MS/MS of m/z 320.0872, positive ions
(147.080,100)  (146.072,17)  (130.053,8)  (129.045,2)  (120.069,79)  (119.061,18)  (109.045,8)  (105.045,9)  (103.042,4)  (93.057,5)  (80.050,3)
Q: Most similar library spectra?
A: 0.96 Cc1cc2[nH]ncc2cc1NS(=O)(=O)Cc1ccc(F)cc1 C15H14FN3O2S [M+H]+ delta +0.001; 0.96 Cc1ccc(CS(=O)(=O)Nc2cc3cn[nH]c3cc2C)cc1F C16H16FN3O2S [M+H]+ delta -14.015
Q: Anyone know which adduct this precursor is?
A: [M+H]+
Q: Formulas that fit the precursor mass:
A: C15H14FN3O2S (+2.7 ppm), C8H18ClN3O8 (+5.3 ppm), C12H18NO7P (-6.8 ppm); 66 CHNOPSFCl formulas within 10 ppm
Q: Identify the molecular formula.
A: C15H14FN3O2S
Q: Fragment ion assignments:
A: 146.072 C8H8N3+, 130.053 C8H6N2+, 119.061 C7H7N2+, 109.045 C7H6F+
Q: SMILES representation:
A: Cc1cc2[nH]ncc2cc1NS(=O)(=O)Cc1cccc(F)c1
Q: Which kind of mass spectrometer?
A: Bruker timsTOF Pro 2
Q: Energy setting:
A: 40 eV
Q: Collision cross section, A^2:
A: 173.9
